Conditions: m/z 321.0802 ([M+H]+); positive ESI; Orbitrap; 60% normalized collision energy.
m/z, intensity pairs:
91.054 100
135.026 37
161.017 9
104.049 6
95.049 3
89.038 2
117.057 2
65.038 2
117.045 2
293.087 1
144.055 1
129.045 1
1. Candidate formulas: C17H12N4OS (-0.8 ppm), C13H15ClF2N2O3 (-3.1 ppm), C10H15F3O8 (+3.2 ppm); 36 CHNOPSFCl formulas within 5 ppm
2. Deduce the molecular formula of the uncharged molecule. C17H12N4OS
3. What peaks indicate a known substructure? 91.054 = benzyl/tropylium
4. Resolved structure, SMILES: O=c1c(-c2ccccc2)nnc2sc(Cc3ccccc3)nn12
